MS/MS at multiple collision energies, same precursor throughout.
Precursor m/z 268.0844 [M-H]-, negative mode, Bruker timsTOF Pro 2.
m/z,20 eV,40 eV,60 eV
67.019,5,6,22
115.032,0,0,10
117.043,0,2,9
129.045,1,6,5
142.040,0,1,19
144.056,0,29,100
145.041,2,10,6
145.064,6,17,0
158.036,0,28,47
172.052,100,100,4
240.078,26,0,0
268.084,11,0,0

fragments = 144.056 C8H6N3-; 142.040 C8H4N3-; 67.019 C4H3O-
formula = C13H11N5O2
smiles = Cc1c(NC(=O)c2ccco2)cccc1-n1cnnn1
